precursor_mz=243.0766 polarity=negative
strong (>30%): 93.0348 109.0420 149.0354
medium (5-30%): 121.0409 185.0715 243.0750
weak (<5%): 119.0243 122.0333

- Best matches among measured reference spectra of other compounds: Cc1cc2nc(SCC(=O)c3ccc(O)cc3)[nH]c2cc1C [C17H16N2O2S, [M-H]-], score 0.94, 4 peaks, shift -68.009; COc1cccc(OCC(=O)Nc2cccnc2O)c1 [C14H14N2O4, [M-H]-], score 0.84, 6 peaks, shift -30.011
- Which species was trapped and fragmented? [M-H]-
- Formula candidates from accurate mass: C8H12F4N2O2 (+1.6 ppm), C13H12N2O3 (-3.8 ppm), C6H17FN4OS2 (+4.5 ppm), C6H17N2O6P (+6.0 ppm); 19 CHNOPSFCl formulas within 10 ppm
- Composition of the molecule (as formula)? C13H12N2O3
- Can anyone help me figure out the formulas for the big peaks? 149.0354 C7H5N2O2-; 109.0420 C5H5N2O-; 93.0348 C6H5O-
- Give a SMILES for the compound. O=C(COc1ccccc1)Nc1cccnc1O
- Instrument: Bruker timsTOF Pro 2
- Which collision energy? 20 eV
- CCS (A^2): 155.7
